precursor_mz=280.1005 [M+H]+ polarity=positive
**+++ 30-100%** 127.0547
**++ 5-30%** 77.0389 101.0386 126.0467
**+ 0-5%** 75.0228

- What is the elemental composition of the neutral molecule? C14H17NO3S
- Exercise: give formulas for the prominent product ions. 127.0547 C10H7+, 126.0467 C10H6+, 77.0389 C6H5+
- Precursor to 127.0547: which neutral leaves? C4H11NO3S
- Signature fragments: 77.0389 = phenyl
- SMILES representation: c1cc(S(=O)(=O)NC(CC)CO)cc2ccccc12
- MS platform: Bruker timsTOF Pro 2
- Collision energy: 60 eV
- Collision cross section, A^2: 161.3
